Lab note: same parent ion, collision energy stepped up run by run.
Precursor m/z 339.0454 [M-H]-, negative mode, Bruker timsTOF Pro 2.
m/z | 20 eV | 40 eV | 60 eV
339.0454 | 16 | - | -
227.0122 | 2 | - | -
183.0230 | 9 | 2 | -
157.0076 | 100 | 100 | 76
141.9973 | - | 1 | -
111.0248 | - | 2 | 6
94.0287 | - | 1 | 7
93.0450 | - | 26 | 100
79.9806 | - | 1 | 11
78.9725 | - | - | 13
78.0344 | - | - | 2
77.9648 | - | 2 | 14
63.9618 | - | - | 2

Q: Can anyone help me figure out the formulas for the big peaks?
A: 157.0076 C5H5N2O2S-, 79.9806 H2NO2S-, 78.9725 HNO2S-, 77.9648 NO2S-
Q: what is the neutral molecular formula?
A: C14H13FN2O5S
Q: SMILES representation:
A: O=C(O)C(CNS(=O)(=O)c1cccnc1)Oc1ccc(F)cc1
Q: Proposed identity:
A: 2-(4-fluorophenoxy)-3-(pyridine-3-sulfonamido)propanoic acid
